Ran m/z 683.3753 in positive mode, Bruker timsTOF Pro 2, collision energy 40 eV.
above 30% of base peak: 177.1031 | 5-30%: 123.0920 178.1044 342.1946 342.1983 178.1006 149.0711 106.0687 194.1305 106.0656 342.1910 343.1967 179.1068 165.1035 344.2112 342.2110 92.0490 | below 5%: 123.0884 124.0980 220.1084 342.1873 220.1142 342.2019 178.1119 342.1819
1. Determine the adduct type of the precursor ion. [2M+H]+
2. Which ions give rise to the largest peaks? 177.1031 C10H13N2O+, 149.0711 C8H9N2O+, 123.0920 C7H11N2+
3. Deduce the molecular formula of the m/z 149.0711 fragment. C8H9N2O+
4. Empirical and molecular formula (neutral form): C18H23N5O2
5. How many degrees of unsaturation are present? 10
6. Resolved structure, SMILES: CC(NC(=O)NCc1ccc(N2CCOCC2)nc1)c1ccccn1
7. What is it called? 3-{[6-(morpholin-4-yl)pyridin-3-yl]methyl}-1-[1-(pyridin-2-yl)ethyl]urea
